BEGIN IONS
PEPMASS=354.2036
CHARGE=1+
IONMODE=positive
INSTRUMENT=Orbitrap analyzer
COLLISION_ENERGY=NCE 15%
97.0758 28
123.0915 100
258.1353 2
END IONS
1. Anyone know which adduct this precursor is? [M+H]+
2. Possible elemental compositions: C18H23N7O (-0.2 ppm), C15H32NO6P (-1.1 ppm), C16H32ClNO5 (-1.6 ppm), C15H32FN3OS2 (-2.1 ppm), C13H23F4N7 (+3.4 ppm); 19 CHNOPSFCl formulas within 5 ppm
3. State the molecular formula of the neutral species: C18H23N7O
4. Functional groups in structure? nitrile; urea; pyridine; piperazine; pyrazole
5. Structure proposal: Cc1c(C(C)NC(=O)N2CCN(c3ccc(C#N)cn3)CC2)cnn1C
6. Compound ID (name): 4-(5-cyanopyridin-2-yl)-N-[1-(1,5-dimethyl-1H-pyrazol-4-yl)ethyl]piperazine-1-carboxamide
